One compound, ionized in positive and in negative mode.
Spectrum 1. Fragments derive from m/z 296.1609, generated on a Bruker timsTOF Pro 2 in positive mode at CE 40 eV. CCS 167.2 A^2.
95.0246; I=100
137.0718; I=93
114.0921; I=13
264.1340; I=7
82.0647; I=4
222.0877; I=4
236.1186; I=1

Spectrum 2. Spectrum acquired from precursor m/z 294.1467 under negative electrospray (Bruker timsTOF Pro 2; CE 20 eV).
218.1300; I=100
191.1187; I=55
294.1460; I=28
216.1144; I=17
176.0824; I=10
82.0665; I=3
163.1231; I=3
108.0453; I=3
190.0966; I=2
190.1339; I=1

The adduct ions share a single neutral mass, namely 295.1536 from 296.1609 as [M+H]+, 295.1540 from 294.1467 as [M-H]-.
Write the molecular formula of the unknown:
C14H21N3O4
Note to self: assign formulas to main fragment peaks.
from the [M+H]+ precursor, 264.1340 C13H18N3O3+, 137.0718 C7H9N2O+, 114.0921 C6H12NO+, 95.0246 C4H3N2O+, 82.0647 C5H8N+
Deduced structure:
C(CC)n1cc(C(=O)N2CCCC2(COC)C(=O)O)cn1
